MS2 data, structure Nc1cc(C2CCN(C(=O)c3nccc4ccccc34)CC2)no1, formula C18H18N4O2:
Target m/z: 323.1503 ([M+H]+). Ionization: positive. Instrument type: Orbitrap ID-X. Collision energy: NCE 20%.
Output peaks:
intense: [323.1501 [C18H19N4O2+]]
moderate: [146.0599 174.0550 239.1179 [C15H15N2O+] 306.1238 [C18H16N3O2+]]
faint: [151.0865 [C8H11N2O+] 185.0709 [C11H9N2O+] 278.1292 [C17H16N3O+]]
